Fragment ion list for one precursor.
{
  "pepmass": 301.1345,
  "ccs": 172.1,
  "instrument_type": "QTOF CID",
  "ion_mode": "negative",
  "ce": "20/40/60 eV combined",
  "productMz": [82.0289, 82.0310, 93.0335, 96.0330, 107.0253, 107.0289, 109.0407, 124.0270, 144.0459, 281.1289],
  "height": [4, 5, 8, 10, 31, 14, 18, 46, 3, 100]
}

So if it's [M-H]-, the molecule itself is 301.1345 + 1.0073 = 302.1418 Da.
Mass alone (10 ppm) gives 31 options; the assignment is C17H19FN2O2, error -4.2 ppm, RDBE 9.
Fragment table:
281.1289 C17H17N2O2-, loss of hydrogen fluoride (FH)
144.0459 C9H6NO-, loss of C8H12FNO
124.0270 C5H4N2O2-, loss of C12H14F
109.0407 C5H5N2O-, loss of C12H13FO
107.0289 C7H4F-, loss of C10H14N2O2
107.0253 C5H3N2O-, loss of C12H15FO
96.0330 C4H4N2O-, loss of C13H14FO
82.0289 C4H4NO-, loss of C13H14FNO
Proposed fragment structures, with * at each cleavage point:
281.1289 *c1ccccc1C(NC(=O)Cc1ccon1)C1CCCC1
124.0270 *NC(=O)Cc1ccon1
107.0289 *C(*)c1ccccc1F
82.0289 *Cc1ccon1
Result: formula C17H19FN2O2, SMILES O=C(Cc1ccon1)NC(c1ccccc1F)C1CCCC1
